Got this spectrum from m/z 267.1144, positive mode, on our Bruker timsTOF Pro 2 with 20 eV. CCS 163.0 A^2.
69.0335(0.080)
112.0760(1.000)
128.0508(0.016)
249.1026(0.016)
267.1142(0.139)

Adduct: [M+H]+. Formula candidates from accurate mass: C14H19O3P (-0.2 ppm), C13H15FN2O3 (+1.7 ppm), C12H20ClFO3 (-5.2 ppm), C21H14 (-9.1 ppm), C11H15ClN6 (+9.2 ppm); 21 CHNOPSFCl formulas within 10 ppm. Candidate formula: C13H15FN2O3. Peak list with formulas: 112.0760 C6H10NO+; 69.0335 C4H5O+. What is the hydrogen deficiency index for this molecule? 7. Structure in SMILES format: CC1CC(=O)NC(C(=O)Nc2cccc(F)c2O)C1.
